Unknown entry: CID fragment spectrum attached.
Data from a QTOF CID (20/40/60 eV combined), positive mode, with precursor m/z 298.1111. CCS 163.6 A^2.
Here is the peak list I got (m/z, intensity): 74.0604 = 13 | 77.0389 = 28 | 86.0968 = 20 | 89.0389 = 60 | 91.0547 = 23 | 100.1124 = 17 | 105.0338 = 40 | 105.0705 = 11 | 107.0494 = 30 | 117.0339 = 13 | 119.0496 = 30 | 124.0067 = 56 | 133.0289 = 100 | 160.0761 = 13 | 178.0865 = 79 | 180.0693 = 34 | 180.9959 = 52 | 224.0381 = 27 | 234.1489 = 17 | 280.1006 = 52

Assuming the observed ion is [M+H]+, M is 298.1111 - 1.0073 = 297.1038 Da.
The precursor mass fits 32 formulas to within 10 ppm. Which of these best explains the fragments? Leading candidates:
C12H13F2N5O2 +0.3 ppm, 90%
C14H19NO4S +1.2 ppm, 100%
C13H17FN3O2P -1.4 ppm, 87%
C14H17ClFN3O -2.0 ppm, 79%
Formula C14H19NO4S matches the most product ion signal (+1.2 ppm, 6 rings plus double bonds).
Product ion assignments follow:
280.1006 C14H18NO3S+, loss of water (H2O)
180.9959 C8H5O3S+, loss of C6H15NO
180.0693 C6H14NO3S+, loss of C8H6O
124.0067 C2H6NO3S+, loss of C12H14O
119.0496 C8H7O+, loss of C6H13NO3S
89.0389 C7H5+, loss of C7H15NO4S
77.0389 C6H5+, loss of C8H15NO4S; phenyl
Structural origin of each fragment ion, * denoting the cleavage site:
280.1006 *CCN(CCCC)S(=O)(=O)c1cc2ccccc2o1
180.9959 *S(=O)(=O)c1cc2ccccc2o1
180.0693 *S(=O)(=O)N(CCO)CCCC
124.0067 *N(CCO)S(*)(=O)=O
The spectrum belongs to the C14H19NO4S compound CCCCN(CCO)S(=O)(=O)c1cc2ccccc2o1.
